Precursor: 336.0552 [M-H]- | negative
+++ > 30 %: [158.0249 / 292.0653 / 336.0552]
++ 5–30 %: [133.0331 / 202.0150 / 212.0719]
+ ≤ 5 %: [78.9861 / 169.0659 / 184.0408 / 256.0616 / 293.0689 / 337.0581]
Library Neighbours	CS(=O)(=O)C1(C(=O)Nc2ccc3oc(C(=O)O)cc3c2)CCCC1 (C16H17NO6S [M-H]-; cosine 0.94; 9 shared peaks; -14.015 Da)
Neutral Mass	337.0620
Candidate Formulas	C15H15NO6S (+1.4 ppm), C11H11N7O4S (+9.4 ppm), C15H13ClF5N (-9.5 ppm); 94 CHNOPSFCl formulas within 10 ppm
Formula	C15H15NO6S
Neutral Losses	CO2 (carbon dioxide) to 292.0653
Rdbe	9
Smiles	CS(=O)(=O)C1(C(=O)Nc2ccc3oc(C(=O)O)cc3c2)CCC1
Instrument	Bruker timsTOF Pro 2
Collision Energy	20 eV
Ccs	178.7
